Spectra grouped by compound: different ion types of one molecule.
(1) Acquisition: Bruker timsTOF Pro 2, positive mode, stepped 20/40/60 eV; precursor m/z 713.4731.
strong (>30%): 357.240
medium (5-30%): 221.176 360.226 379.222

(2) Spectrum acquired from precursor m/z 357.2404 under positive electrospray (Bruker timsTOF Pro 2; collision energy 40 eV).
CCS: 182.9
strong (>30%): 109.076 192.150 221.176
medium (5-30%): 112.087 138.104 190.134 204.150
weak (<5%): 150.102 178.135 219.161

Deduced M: 356.2329 from 713.4731 as [2M+H]+, 356.2331 from 357.2404 as [M+H]+.
formula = C19H28N6O
fragments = from the [2M+H]+ precursor, 357.240 C19H29N6O+, 221.176 C12H21N4+
smiles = Cc1c(CC(=O)N2CC(c3nc(C(C)C)n[nH]3)C(C3CC3)C2)cnn1C
